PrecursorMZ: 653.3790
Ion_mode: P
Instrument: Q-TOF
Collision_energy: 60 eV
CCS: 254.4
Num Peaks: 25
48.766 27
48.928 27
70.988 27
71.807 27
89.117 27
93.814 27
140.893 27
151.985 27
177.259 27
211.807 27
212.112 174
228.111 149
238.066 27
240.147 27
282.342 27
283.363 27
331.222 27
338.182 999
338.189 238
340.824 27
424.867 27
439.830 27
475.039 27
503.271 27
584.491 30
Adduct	[2M+Na]+
Neutral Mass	315.1947
Formula	C18H25N3O2
Groups	amide; alcohol; benzene ring; imidazole
Smiles	CC(C)n1c(CNC(=O)C(C)(O)C2CCC2)nc2ccccc21
